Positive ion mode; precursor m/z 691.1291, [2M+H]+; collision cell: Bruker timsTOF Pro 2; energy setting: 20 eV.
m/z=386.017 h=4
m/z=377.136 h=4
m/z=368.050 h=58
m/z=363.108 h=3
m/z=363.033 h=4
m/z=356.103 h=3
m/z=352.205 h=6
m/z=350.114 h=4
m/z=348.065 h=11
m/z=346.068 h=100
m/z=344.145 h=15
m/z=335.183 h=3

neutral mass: 345.0606
formula: C16H15N3O2S2
